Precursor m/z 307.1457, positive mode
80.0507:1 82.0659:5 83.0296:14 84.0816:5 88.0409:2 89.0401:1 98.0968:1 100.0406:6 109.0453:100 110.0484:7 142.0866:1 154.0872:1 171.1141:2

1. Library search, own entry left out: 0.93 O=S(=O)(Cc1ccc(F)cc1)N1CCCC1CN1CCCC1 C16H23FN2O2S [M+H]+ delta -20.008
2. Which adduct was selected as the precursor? [M+H]+
3. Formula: C16H19FN2O3
4. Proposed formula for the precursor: C16H20FN2O3+
5. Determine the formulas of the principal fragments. 109.0453 C7H6F+, 100.0406 C4H6NO2+, 84.0816 C5H10N+, 82.0659 C5H8N+
6. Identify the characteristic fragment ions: 109.0453 = fluorobenzyl
7. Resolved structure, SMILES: O=C(Cc1ccccc1F)N1CCC(CN2CCOC2=O)C1
8. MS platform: Bruker timsTOF Pro 2
9. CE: 60 eV
10. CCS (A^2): 166.1
